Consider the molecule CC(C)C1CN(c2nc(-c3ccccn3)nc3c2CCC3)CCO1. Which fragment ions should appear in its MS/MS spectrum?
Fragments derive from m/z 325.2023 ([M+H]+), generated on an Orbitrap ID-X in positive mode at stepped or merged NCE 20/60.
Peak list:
{325.203, 100} [C19H25N4O+]
{239.129, 23} [C14H15N4+]
{196.087, 21} [C12H10N3+]
{225.114, 10} [C13H13N4+]
{107.060, 8}
{257.140, 7} [C14H17N4O+]
{222.103, 5} [C14H12N3+]
{131.060, 5} [C8H7N2+]
{198.103, 5} [C12H12N3+]
{265.145, 4} [C16H17N4+]
{108.081, 4} [C7H10N+]
{135.092, 4}
